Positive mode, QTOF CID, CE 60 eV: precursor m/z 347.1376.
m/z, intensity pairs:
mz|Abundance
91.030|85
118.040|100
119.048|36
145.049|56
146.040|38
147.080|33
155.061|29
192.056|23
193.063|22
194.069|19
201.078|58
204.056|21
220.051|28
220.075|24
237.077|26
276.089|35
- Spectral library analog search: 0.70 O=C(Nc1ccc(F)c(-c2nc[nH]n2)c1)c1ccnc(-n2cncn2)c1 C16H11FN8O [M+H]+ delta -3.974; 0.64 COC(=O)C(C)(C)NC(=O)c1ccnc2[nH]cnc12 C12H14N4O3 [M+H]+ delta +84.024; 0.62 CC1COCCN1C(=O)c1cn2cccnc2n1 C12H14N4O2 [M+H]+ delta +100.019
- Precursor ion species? [M+H]+
- What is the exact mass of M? 346.1291
- Formulas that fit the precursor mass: C17H14N8O (+3.7 ppm), C9H21F2N6O4P (-7.7 ppm), C12H22F3N2O4P (+9.8 ppm); 75 CHNOPSFCl formulas within 10 ppm
- From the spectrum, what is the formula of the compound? C17H14N8O
- What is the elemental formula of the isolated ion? C17H15N8O+
- Fragmentation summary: 276.089 C15H10N5O+; 201.078 C10H9N4O+; 91.030 C5H3N2+
- Which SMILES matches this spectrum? n1(-c2cc(C(=O)Nc3cccc(-c4n[nH]c(C)n4)c3)ccn2)cncn1
